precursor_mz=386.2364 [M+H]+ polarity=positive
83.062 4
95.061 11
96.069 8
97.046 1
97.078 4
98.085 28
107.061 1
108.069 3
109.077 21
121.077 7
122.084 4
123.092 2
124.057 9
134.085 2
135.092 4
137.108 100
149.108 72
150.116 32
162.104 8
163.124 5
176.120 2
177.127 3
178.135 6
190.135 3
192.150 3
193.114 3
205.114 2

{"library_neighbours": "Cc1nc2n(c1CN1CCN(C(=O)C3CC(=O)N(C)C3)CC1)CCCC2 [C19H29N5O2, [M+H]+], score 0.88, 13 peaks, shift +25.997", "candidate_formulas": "C20H33ClFN3O (-1.3 ppm), C15H30F3N5O3 (-2.5 ppm), C21H28FN5O (+3.5 ppm), C11H32N9O4P (-6.1 ppm), C16H28F5N5 (+6.8 ppm); 43 CHNOPSFCl formulas within 10 ppm", "formula": "C21H28FN5O", "fragments": "124.057 C7H7FN+; 98.085 C5H10N2+; 97.078 C5H9N2+; 83.062 C4H7N2+", "smiles": "Cc1nc2n(c1CN1CCN(C(C(N)=O)c3ccc(F)cc3)CC1)CCCC2", "instrument": "Bruker timsTOF Pro 2", "collision_energy": "60 eV"}
